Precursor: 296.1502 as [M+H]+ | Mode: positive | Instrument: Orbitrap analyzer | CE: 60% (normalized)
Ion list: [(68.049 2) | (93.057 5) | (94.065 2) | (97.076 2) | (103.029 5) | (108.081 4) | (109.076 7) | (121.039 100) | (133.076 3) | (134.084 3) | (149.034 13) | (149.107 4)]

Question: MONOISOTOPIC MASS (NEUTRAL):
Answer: 295.1433
Question: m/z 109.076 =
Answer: C6H9N2+
Question: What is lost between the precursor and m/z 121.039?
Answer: C10H13N3
Question: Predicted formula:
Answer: C16H17N5O
Question: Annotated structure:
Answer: Cc1n[nH]c(C)c1C1CCCN1C(=O)c1ccc(C#N)cn1
